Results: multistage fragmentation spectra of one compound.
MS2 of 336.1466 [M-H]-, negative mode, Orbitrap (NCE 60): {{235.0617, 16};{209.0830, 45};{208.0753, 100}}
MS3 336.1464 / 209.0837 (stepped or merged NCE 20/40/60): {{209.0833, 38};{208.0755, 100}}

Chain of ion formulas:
C18H18N5O2-, minus C6H9NO2 gives C12H9N4-
Give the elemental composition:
C18H19N5O2
SMILES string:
NC1(C(=O)Nc2ccc3nc(-c4ccccn4)[nH]c3c2)CCOCC1
